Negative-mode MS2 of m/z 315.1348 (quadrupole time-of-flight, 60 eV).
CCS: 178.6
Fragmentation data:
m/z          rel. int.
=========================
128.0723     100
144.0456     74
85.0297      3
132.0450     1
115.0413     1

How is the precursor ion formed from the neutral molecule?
[M-H]-
Peak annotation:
144.0456 C9H6NO-, 128.0723 C6H10NO2-, 85.0297 C4H5O2-
Write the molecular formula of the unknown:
C17H20N2O4
Structure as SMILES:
COc1ccc2[nH]cc(CC(=O)N3CCC(C)(C(=O)O)C3)c2c1
